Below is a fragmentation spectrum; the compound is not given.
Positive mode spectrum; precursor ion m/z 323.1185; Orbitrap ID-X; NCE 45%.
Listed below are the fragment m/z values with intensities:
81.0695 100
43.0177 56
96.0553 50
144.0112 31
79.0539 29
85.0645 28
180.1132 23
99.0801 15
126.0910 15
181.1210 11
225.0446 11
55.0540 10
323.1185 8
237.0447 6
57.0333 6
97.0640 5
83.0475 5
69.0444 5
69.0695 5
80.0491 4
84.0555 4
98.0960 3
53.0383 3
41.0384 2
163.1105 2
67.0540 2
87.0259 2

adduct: [M+H]+
formula: C14H18N4O3S
smiles: O=S(=O)(Nc1cnn(CC2CCCCO2)c1)c1cccnc1
